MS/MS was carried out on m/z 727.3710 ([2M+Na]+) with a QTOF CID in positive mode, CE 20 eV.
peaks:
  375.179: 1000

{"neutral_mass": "352.1899", "formula": "C20H24N4O2", "fragments": "375.179 C20H24N4NaO2+"}
